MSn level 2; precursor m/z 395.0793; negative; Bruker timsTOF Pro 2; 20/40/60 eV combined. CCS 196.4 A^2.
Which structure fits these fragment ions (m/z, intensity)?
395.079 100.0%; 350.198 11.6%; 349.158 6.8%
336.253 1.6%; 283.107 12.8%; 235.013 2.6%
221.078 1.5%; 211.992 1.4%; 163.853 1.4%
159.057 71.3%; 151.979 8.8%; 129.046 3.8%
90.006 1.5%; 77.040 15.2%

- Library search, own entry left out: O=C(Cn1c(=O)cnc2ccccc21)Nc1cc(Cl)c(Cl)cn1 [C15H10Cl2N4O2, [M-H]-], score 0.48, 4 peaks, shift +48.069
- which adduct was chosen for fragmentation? [M-H]-
- Predicted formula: C17H15F3N4O2S
- Output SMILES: CCC(NC(=O)Cn1c(=O)cnc2ccccc21)c1nc(C(F)(F)F)cs1
